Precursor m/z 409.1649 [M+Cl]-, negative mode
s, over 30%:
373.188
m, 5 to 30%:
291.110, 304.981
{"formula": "C19H26N4O4", "smiles": "COc1ccccc1N1CCC(NC(=O)CN2C(=O)NC(C)(C)C2=O)CC1", "instrument": "Orbitrap ID-X", "collision_energy": "NCE 20"}
